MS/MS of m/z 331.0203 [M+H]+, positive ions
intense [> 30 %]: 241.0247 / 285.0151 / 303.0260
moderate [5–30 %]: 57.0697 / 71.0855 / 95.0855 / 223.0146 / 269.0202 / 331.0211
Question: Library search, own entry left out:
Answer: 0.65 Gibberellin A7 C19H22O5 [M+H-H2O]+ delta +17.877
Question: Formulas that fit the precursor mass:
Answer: C11H14F3O2PS2 (+1.6 ppm), C14H6N2O8 (+1.8 ppm), C8H7F4N4O4P (-3.3 ppm); 59 CHNOPSFCl formulas within 5 ppm
Question: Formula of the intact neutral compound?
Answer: C14H6N2O8
Question: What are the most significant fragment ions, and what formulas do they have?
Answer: 303.0260 C13H7N2O7+; 285.0151 C13H5N2O6+; 241.0247 C12H5N2O4+
Question: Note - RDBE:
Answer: 13
Question: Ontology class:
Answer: Organoheterocyclic compounds > Quinolines and derivatives > Pyrroloquinolines
Question: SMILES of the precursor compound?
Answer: O=C(O)c1cc(C(=O)O)c2c(n1)C(=O)C(=O)c1cc(C(=O)O)[nH]c1-2
Question: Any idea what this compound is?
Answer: pyrroloquinoline quinone
Question: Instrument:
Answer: Orbitrap ID-X
Question: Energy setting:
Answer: NCE 30%
